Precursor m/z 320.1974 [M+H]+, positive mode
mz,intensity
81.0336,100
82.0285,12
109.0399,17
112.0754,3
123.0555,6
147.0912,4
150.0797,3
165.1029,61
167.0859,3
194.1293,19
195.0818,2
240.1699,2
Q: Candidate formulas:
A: C10H25N9OS (-0.5 ppm), C17H25N3O3 (+1.7 ppm), C16H30ClNO3 (-4.1 ppm), C11H26N7O2P (+4.9 ppm), C14H29N3O3S (-8.9 ppm); 16 CHNOPSFCl formulas within 10 ppm
Q: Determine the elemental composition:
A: C17H25N3O3
Q: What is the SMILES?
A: COCCN(Cc1ccco1)C(=O)c1cn(C)nc1C(C)(C)C
Q: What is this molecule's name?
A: 3-tert-butyl-N-[(furan-2-yl)methyl]-N-(2-methoxyethyl)-1-methyl-1H-pyrazole-4-carboxamide
Q: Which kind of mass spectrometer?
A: Bruker timsTOF Pro 2
Q: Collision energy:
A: 40 eV
Q: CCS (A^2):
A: 177.4
